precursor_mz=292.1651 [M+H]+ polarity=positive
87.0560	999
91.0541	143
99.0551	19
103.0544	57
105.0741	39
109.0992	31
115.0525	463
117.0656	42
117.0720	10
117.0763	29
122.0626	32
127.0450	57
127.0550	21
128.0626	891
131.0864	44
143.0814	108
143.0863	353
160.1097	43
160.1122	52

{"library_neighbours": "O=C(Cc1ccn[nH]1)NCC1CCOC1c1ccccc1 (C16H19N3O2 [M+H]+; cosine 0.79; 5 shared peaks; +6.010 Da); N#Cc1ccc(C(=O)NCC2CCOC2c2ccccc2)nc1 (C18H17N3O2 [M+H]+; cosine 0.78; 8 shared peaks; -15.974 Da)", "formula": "C15H21N3O3", "groups": "amide, primary amine, benzene ring", "smiles": "N(CC1CCOC1c1ccccc1)C(=O)CNC(=O)CN", "instrument": "Bruker timsTOF Pro 2", "collision_energy": "40 eV", "ccs": "170.4"}
